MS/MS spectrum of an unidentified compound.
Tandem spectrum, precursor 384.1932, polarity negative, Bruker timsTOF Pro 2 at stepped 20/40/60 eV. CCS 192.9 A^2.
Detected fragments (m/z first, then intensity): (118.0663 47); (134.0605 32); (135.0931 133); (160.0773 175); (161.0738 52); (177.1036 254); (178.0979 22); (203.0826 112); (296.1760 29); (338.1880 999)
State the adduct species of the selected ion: [M+HCOO]-
Deduce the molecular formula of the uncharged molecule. C20H25N3O2
Suggested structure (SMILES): CC(=O)Nc1cccc(C(C)NC(=O)NC(C)c2ccc(C)cc2)c1
